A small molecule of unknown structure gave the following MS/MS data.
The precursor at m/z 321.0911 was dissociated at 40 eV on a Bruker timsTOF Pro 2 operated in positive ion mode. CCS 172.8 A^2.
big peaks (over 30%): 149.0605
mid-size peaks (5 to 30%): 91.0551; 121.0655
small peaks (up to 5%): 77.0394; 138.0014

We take [M+H]+, so the intact neutral weighs 321.0911 - 1.0073 = 320.0838 Da.
81 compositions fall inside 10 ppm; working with C15H16N2O4S (+2.3 ppm; RDBE 9).
Explained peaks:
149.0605 C9H9O2+, loss of C6H8N2O2S
121.0655 C8H9O+, loss of C7H8N2O3S
91.0551 C7H7+, loss of C8H10N2O4S
In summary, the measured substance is O=C(NCCc1nc(C(=O)O)cs1)c1ccc(OC)cc1C, of composition C15H16N2O4S.
